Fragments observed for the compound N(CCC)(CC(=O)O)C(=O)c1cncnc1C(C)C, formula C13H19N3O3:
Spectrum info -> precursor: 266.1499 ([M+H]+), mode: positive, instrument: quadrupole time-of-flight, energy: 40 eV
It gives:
| m/z | intensidad | asignación |
| :-: | :-: | :-: |
| 67.0548 | 18 |  |
| 77.0392 | 12 |  |
| 79.0549 | 11 |  |
| 80.0498 | 7 | C5H6N+ |
| 94.0656 | 85 |  |
| 96.0810 | 22 |  |
| 104.0498 | 12 | C7H6N+ |
| 106.0529 | 8 | C6H6N2+ |
| 107.0604 | 10 | C6H7N2+ |
| 121.0764 | 60 | C7H9N2+ |
| 122.0602 | 32 |  |
| 123.0925 | 13 | C7H11N2+ |
| 124.0764 | 13 |  |
| 131.0608 | 21 | C8H7N2+ |
| 149.0713 | 100 | C8H9N2O+ |
| 151.0869 | 17 | C8H11N2O+ |
Collision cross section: 163.5
